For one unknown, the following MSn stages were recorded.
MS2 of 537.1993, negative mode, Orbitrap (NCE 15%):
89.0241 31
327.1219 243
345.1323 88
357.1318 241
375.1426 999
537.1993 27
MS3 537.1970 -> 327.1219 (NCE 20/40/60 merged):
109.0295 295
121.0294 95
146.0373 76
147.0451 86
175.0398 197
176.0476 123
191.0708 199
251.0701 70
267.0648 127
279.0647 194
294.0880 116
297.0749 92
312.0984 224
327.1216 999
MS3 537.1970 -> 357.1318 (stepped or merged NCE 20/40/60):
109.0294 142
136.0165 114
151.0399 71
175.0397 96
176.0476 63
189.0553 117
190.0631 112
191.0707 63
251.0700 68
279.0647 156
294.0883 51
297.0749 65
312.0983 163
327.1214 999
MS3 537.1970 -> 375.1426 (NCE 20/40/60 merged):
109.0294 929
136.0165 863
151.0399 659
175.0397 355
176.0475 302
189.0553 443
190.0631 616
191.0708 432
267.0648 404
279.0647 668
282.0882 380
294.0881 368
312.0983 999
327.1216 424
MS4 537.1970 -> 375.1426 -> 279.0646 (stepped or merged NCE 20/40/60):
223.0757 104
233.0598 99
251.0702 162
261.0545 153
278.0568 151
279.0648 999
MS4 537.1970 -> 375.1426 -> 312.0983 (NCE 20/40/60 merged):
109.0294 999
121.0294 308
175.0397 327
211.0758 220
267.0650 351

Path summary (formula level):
C26H33O12- -(C7H14O7)-> C19H19O5-
C26H33O12- -(C6H12O6)-> C20H21O6-
C26H33O12- -(C6H10O5)-> C20H23O7- -(C2H7O2)-> C18H16O5-
1. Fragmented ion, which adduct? [M-H]-
2. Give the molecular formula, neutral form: C26H34O12
3. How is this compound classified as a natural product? Shikimates and Phenylpropanoids > Lignans > Furanoid lignans
4. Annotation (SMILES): COc1cc(C(O)C2COC(c3ccc(OC4OC(CO)C(O)C(O)C4O)c(OC)c3)C2CO)ccc1O
5. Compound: challenge-125
